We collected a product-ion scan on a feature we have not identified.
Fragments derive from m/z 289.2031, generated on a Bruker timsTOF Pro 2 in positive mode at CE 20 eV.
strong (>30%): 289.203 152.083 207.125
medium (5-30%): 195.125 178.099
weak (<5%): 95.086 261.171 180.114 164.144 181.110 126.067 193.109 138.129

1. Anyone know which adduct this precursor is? [M+H]+
2. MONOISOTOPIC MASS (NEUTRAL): 288.1950
3. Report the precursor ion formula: C16H25N4O+
4. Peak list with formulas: 207.125 C10H15N4O+; 195.125 C9H15N4O+; 152.083 C7H10N3O+
5. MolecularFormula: C16H24N4O
6. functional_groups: methoxy; tertiary amine; aniline nitrogen; piperazine; pyrimidine
7. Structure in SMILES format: C=CC1(CN2CCN(c3nccc(OC)n3)CC2)CCC1
